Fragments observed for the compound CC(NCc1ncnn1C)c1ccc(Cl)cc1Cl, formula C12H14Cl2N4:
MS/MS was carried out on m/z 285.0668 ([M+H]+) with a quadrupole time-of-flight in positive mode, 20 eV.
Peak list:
strong (>30%): 113.083 [C4H9N4+] 172.992 [C8H7Cl2+]
medium (5-30%): 84.056 [C3H6N3+] 96.056 [C4H6N3+]
weak (<5%): 137.016 [C8H6Cl+]
Ion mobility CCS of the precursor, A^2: 160.1
